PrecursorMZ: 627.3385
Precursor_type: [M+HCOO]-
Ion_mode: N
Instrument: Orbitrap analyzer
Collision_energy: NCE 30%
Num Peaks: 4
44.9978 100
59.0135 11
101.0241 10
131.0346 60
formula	C31H50O10
precursor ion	C32H51O12-
fragments	131.0346 C5H7O4-; 101.0241 C4H5O3-; 59.0135 C2H3O2-; 44.9978 CHO2-
diagnostic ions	59.0135 = acetate or sugar cross-ring ion
class	Terpene glycosides
smiles	C=CC1(C)C=C2CCC3C(C)(C)C(OC4OC(CO)C(O)C4O)CCC3(C)C2CC1OC1OC(C)C(O)C(O)C1O
